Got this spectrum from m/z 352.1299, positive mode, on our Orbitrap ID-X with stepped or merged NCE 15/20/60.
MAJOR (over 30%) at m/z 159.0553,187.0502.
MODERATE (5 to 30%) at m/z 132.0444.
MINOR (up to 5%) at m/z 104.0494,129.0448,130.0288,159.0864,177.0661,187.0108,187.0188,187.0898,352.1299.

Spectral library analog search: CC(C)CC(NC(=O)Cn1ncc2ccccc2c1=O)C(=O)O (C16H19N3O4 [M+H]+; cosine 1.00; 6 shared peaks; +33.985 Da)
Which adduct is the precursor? [M+H]+
Elemental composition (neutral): C19H17N3O4
What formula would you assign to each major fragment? 187.0502 C10H7N2O2+; 159.0553 C9H7N2O+
SMILES: c1ccccc1CC(NC(=O)Cn1ncc2ccccc2c1=O)C(=O)O
